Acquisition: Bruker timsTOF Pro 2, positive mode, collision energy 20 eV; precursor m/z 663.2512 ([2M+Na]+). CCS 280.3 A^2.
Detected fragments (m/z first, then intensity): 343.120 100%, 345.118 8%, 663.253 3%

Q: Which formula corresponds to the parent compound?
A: C15H20N4O2S
Q: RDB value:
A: 8
